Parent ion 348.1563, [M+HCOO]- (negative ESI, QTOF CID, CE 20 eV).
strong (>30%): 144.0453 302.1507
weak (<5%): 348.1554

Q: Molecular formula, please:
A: C16H21N3O3
Q: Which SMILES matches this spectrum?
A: CC(C)C(CO)NC(=O)NCc1cc(-c2ccccc2)on1
